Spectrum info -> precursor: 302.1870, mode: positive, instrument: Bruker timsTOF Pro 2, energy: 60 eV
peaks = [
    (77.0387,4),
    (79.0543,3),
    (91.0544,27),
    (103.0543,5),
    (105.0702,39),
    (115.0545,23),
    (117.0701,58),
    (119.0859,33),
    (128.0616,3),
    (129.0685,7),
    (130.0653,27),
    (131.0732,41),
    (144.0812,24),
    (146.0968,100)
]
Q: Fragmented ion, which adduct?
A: [M+H]+
Q: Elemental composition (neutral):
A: C17H23N3O2
Q: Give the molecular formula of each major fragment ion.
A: 146.0968 C10H12N+; 131.0732 C9H9N+; 119.0859 C9H11+; 117.0701 C9H9+; 105.0702 C8H9+
Q: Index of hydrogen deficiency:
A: 8
Q: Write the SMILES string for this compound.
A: NC(=O)C1CCN(C(=O)CN2CCc3ccccc3C2)CC1
